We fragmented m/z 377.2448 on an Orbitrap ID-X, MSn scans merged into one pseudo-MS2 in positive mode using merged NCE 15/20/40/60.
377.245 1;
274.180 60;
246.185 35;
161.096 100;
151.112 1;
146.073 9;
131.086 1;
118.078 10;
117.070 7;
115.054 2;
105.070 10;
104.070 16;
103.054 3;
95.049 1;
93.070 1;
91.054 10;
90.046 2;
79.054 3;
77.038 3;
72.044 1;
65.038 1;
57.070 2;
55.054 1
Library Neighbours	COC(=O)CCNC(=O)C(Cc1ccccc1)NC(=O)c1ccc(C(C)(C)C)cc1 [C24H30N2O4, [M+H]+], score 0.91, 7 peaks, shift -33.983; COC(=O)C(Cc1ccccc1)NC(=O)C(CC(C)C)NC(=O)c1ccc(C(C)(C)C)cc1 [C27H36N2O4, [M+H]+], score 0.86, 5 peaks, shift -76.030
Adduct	[M+H]+
Formula	C21H32N2O4
Diagnostic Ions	77.038 = phenyl; 57.070 = butyl cation
Rdbe	7
Smiles	C(C)(C)CC(NC(=O)c1ccc(C(C)(C)C)cc1)C(=O)NCCC(=O)OC
